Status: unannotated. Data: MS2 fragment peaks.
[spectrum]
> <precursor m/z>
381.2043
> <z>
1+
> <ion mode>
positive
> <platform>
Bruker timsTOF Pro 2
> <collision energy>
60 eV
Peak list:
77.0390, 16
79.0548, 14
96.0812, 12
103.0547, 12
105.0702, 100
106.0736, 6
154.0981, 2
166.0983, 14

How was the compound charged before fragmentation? [M+H]+
Monoisotopic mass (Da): 380.1961
What's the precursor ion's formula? C20H25N6O2+
Fragment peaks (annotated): 105.0702 C8H9+, 79.0548 C6H7+, 77.0390 C6H5+
m/z 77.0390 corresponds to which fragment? C6H5+
How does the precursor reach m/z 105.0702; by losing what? C12H16N6O2
What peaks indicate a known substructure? 77.0390 = phenyl
Molecular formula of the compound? C20H24N6O2
What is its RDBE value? 12
Groups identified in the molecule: amide; benzene ring; pyrazole
Proposed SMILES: Cc1cccc(Cn2nccc2NC(=O)Cn2nc3n(c2=O)CCCCC3)c1
